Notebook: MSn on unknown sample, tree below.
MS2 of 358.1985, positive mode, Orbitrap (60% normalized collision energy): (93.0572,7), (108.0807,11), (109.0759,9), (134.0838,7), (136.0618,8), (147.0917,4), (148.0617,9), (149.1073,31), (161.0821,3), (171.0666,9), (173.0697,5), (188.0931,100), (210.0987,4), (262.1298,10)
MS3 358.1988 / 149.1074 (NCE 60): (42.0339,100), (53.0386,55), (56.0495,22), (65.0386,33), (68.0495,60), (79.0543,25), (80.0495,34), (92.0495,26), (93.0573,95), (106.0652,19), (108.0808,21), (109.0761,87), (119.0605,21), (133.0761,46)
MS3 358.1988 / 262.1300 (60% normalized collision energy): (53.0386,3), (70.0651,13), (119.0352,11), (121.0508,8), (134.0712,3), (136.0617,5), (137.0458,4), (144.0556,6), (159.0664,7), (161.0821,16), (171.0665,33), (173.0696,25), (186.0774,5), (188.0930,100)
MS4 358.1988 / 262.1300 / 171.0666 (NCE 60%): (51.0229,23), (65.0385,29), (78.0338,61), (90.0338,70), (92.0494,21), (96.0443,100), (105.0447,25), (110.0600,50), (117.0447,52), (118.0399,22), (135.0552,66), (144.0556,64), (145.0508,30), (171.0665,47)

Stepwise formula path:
C17H24N7O2+, minus C8H11N5O2 gives C9H13N2+
C17H24N7O2+, minus C5H8N2 gives C12H16N5O2+, minus C3H9NO2 gives C9H7N4+
- The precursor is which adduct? [M+H]+
- Formula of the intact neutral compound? C17H23N7O2
- SMILES: Cc1n[nH]c(C)c1C1CCCN1c1ncnc2c1ncn2C(CO)CO
